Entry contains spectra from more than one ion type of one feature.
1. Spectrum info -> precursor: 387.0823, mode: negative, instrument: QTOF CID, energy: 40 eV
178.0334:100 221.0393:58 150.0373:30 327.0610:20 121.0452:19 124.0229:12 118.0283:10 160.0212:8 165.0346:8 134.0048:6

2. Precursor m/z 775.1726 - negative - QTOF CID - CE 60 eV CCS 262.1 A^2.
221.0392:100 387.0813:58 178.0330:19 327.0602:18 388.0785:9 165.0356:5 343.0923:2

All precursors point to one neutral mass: 388.0896 from 387.0823 as [M-H]-, 388.0899 from 775.1726 as [2M-H]-.
1. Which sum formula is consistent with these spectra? C19H17FN2O4S
2. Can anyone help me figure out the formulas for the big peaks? from the [2M-H]- precursor, 221.0392 C10H9N2O2S-; 178.0330 C9H8NOS-; 165.0356 C9H6FO2-
3. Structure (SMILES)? CC1Sc2ccc(C(=O)NC(CC(=O)O)c3ccc(F)cc3)cc2NC1=O
